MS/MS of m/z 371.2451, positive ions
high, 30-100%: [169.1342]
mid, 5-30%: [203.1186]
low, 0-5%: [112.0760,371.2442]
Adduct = [M+H]+
Candidate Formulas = C21H30N4O2 (+2.6 ppm), C18H34ClF3N2 (+4.2 ppm), C15H35ClN4O4 (+8.5 ppm); 36 CHNOPSFCl formulas within 10 ppm
Formula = C21H30N4O2
Rdbe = 9
Smiles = N1(C)CCC(CNC(=O)N2CCCC(C(=O)NC3CC3)C2)c2ccccc21
Instrument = Bruker timsTOF Pro 2
Collision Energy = 20 eV
Ccs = 186.4
